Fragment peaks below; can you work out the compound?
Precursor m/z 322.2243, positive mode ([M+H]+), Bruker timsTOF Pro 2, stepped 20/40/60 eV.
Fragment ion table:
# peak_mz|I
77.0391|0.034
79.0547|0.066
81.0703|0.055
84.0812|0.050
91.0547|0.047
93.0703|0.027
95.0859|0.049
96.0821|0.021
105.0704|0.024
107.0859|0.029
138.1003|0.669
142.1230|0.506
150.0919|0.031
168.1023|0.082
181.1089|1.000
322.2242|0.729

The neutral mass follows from [M+H]+ as 322.2243 - 1.0073 = 321.2170 Da.
Note: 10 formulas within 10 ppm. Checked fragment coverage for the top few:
C16H27N5O2 +1.7 ppm, 100%
C14H32N3O3P -3.4 ppm, 62%
C11H28ClN9 +4.4 ppm, 67%
C15H31NO6 +5.9 ppm, 58%
C14H26F3N5 +9.3 ppm, 67%
On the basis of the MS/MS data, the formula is C16H27N5O2 (+1.7 ppm; 6 rings and double bonds).
Here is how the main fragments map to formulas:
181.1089 C8H13N4O+, loss of C8H15NO
168.1023 C9H14NO2+, loss of C7H14N4
142.1230 C8H16NO+, loss of C8H12N4O
95.0859 C7H11+, loss of C9H17N5O2
84.0812 C5H10N+, loss of C11H18N4O2
81.0703 C6H9+, loss of C10H19N5O2
79.0547 C6H7+, loss of C10H21N5O2
Substructures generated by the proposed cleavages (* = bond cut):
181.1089 *C(=O)NCc1n[nH]c(C(C)(C)C)n1
168.1023 *C(=O)N1CCC2(CCOCC2)C1
142.1230 *N1CCC2(CCOCC2)C1
Everything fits N-[(5-tert-butyl-1H-1,2,4-triazol-3-yl)methyl]-8-oxa-2-azaspiro[4.5]decane-2-carboxamide, C16H27N5O2, SMILES CC(C)(C)c1nc(CNC(=O)N2CCC3(CCOCC3)C2)n[nH]1.
